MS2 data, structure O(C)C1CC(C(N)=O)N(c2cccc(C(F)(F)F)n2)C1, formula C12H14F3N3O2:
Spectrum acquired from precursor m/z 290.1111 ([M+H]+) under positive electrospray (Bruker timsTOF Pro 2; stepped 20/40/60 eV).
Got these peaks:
High [30-100%] at m/z 193.058; 213.065; 245.091.
Mid [5-30%] at m/z 143.061; 173.052.
Low [0-5%] at m/z 116.050; 142.053; 146.022; 166.047.
Collision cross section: 154.7
